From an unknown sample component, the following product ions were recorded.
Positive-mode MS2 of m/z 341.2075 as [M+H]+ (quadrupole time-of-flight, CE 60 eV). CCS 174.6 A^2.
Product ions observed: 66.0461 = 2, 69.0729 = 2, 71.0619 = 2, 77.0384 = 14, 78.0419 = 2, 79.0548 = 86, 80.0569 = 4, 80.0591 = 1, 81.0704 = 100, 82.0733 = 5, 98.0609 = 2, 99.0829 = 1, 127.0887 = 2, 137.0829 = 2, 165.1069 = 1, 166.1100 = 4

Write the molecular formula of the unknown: C17H28N2O5. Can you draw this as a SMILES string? COCCC1(C(=O)N2CCN(C3(C(=O)O)CCOC3)CC2)CCC1.
